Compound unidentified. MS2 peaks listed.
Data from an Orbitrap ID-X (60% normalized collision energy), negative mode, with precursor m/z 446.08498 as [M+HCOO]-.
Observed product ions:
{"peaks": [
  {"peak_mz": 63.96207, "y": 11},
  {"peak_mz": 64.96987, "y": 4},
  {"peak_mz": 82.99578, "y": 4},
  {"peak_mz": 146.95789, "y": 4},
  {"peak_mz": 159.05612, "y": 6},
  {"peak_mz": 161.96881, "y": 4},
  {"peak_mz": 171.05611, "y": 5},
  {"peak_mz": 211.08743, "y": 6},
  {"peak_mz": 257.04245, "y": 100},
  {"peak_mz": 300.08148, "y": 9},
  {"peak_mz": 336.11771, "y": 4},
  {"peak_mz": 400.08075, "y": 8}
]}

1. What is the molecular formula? C19H19N3O3S2
2. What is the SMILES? O=C(c1ccc2cc[nH]c2c1)N1CC2CC1CC2NS(=O)(=O)c1cccs1
